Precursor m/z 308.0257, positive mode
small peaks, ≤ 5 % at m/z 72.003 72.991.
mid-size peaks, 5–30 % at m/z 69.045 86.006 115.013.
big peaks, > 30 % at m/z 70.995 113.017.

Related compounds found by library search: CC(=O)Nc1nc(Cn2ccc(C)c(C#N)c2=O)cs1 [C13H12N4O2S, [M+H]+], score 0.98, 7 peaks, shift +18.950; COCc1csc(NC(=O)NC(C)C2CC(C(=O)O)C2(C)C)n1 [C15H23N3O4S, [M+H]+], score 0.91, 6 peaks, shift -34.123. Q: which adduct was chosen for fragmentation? [M+H]+. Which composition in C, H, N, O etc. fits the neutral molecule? C13H10ClN3O2S. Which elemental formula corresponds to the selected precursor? C13H11ClN3O2S+. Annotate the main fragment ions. 113.017 C4H5N2S+; 86.006 C3H4NS+. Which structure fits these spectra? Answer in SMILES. CC(=O)Nc1nc(COc2ccc(C#N)c(Cl)c2)cs1. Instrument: Bruker timsTOF Pro 2. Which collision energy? 60 eV. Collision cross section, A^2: 174.2.
